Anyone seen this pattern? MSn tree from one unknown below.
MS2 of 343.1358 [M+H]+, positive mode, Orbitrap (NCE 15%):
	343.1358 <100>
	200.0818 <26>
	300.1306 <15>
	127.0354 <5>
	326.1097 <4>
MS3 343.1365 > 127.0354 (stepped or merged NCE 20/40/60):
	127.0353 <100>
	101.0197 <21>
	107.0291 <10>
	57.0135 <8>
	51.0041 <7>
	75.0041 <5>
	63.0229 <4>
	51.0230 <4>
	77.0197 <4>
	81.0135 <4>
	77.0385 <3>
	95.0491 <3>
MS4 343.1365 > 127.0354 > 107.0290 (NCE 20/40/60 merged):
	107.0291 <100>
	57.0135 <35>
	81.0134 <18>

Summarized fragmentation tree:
C18H17F2N4O+ -(C11H12N4O)-> C7H5F2+ -(FH)-> C7H4F+
- What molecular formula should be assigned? C18H16F2N4O
- Which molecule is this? 1-[(3,4-difluorophenyl)methyl]-3-(5-methyl-1-phenyl-1H-pyrazol-3-yl)urea
- SMILES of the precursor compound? Cc1cc(NC(=O)NCc2ccc(F)c(F)c2)nn1-c1ccccc1
